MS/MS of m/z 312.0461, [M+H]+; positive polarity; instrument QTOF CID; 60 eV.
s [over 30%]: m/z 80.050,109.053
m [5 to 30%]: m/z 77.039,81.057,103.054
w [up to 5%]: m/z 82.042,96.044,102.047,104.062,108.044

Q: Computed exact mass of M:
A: 311.0383
Q: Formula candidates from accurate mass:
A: C14H14ClNO3S (+1.7 ppm), C12H10FN3O4S (+3.9 ppm), C7H16F2NO6PS (-5.1 ppm), C12H13ClF3NOS (+9.6 ppm); 75 CHNOPSFCl formulas within 10 ppm
Q: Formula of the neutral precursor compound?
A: C14H14ClNO3S
Q: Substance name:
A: 4-chloro-N-(3-hydroxyphenyl)-2,5-dimethylbenzene-1-sulfonamide
Q: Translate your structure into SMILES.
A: Cc1cc(S(=O)(=O)Nc2cccc(O)c2)c(C)cc1Cl
